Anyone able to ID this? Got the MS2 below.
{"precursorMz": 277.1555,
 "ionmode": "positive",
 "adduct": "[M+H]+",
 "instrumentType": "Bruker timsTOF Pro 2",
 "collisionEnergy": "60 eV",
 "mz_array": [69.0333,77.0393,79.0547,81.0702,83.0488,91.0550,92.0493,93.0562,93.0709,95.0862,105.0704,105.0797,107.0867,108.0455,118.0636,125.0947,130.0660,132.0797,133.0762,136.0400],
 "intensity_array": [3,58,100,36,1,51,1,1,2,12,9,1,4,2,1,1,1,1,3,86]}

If [M+H]+ is correct, the neutral compound is 277.1555 - 1.0073 = 276.1482 Da.
For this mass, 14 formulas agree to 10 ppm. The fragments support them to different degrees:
C8H20N8OS +0.5 ppm, 98%
C15H20N2O3 +3.0 ppm, 100%
C13H17FN6 -6.0 ppm, 77%
C9H21N6O2P +6.7 ppm, 76%
Assigning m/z 132.0797 as C9H10N+ works for C15H20N2O3; the same peak has no subformula in C8H20N8OS.
Selected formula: C15H20N2O3 (error +3.0 ppm, RDBE 7).
Which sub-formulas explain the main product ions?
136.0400 C7H6NO2+, loss of C8H15NO
91.0550 C7H7+, loss of C8H14N2O3
81.0702 C6H9+, loss of C9H12N2O3
79.0547 C6H7+, loss of C9H14N2O3
77.0393 C6H5+, loss of C9H16N2O3
The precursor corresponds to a C15H20N2O3 species with structure O=C(NC1CCOC12CCCC2)c1cc(C2CC2)on1.
